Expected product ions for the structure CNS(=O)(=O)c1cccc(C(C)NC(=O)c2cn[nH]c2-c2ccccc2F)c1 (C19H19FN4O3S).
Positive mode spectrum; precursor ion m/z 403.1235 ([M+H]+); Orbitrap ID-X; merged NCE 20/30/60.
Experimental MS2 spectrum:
[79.0542,8] <C6H7+> | [93.9957,7] <CH4NO2S+> | [95.0491,3] | [103.0542,11] <C8H7+> | [105.0699,34] <C8H9+> | [121.0647,2] | [122.0401,3] | [134.0964,3] | [136.0557,2] | [162.0351,5] | [163.0666,12] <C9H8FN2+> | [169.0318,8] <C8H9O2S+> | [189.0460,59] <C10H6FN2O+> | [198.0583,34] <C9H12NO2S+> | [206.0724,100] <C10H9FN3O+> | [403.1230,9] <C19H20FN4O3S+>
